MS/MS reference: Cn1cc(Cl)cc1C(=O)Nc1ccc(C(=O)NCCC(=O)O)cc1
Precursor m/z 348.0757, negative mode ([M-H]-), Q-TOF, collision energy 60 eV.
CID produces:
(161.0350,4) (C8H5N2O2-);(143.0239,11);(114.0113,100) (C5H5ClN-);(88.0402,12) (C3H6NO2-)
Collision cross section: 196.8
